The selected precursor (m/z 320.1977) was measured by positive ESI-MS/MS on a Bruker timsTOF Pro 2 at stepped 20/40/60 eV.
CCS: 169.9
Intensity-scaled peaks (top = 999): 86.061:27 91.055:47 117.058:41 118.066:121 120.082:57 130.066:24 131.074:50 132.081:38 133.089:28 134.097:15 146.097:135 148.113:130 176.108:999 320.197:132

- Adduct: [M+H]+
- Give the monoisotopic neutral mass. 319.1896
- Proposed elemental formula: C17H25N3O3
- Formula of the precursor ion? C17H26N3O3+
- Annotate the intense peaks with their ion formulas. 176.108 C11H14NO+, 148.113 C10H14N+, 146.097 C10H12N+
- Which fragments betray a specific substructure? 91.055 = benzyl/tropylium
- What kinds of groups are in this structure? amide, alcohol, secondary amine, aniline nitrogen, benzene ring, morpholine, pyrrolidine
- Molecular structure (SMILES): CN(Cc1ccccc1N1CCOCC1)C(=O)C1CC(O)CN1
